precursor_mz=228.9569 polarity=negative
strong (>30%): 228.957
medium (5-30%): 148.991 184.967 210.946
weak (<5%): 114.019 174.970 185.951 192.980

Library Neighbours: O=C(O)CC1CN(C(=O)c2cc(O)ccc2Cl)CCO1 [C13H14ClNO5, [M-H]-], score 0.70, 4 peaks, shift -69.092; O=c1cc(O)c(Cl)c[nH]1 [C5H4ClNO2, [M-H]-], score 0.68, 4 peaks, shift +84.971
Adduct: [M-H]-
Candidate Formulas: C6H8ClFO2S2 (+1.5 ppm), C9HF3O2S (-3.3 ppm), C8H4Cl2N2O2 (-3.5 ppm), C6H2N2O6S (+3.6 ppm), C5H7ClO6S (-4.4 ppm); 7 CHNOPSFCl formulas within 5 ppm
Formula: C8H4Cl2N2O2
Class: Indoles and derivatives / Hydroxyindoles
Smiles: Clc1c(Cl)ccc2c(N=O)c(O)[nH]c12
Instrument: Orbitrap ID-X
Collision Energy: NCE 20
